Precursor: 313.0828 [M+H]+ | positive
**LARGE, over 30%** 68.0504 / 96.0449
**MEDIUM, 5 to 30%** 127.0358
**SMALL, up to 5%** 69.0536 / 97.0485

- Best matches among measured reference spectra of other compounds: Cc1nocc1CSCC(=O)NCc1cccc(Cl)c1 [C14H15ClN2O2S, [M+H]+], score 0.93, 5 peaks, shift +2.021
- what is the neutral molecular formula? C14H14F2N2O2S
- What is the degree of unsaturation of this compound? 8
- Any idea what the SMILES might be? Cc1nocc1CSCC(=O)NCc1cc(F)cc(F)c1
- Instrument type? Bruker timsTOF Pro 2
- CE: 40 eV
